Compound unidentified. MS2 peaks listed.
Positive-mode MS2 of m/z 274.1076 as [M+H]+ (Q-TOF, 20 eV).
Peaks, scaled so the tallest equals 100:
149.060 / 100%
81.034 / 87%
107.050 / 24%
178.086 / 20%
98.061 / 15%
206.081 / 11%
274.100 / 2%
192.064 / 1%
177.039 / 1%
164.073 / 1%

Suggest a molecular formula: C15H15NO4. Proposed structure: CC1Oc2ccccc2OC1C(=O)NCc1ccco1. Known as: N-[(furan-2-yl)methyl]-3-methyl-2,3-dihydro-1,4-benzodioxine-2-carboxamide.
